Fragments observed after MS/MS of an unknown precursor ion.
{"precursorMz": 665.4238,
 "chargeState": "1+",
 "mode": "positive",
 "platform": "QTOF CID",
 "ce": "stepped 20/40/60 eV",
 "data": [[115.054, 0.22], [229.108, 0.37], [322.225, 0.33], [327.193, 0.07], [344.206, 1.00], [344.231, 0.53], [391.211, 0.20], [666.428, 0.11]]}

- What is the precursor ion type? [2M+Na]+
- What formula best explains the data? C16H27N5O2
- Any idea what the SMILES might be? CC(C)c1nnc2n1CC(NC(=O)N1CCCC1CCO)CC2
